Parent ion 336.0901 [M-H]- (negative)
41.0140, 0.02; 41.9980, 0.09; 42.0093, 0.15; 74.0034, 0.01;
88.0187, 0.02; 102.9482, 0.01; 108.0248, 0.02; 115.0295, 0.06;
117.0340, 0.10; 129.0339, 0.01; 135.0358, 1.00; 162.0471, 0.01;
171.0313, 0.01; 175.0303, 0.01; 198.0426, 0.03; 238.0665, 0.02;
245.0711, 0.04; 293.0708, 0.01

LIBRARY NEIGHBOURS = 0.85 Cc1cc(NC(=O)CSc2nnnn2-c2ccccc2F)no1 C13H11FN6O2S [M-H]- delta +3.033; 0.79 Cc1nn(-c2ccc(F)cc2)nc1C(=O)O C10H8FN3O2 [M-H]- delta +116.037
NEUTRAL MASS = 337.0975
FORMULA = C17H12FN5O2
DIAGNOSTIC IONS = 41.9980 = cyanate
SMILES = O=C(NCc1nnnn1-c1ccc(F)cc1)c1cc2ccccc2o1
INSTRUMENT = Orbitrap ID-X
COLLISION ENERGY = NCE 60%
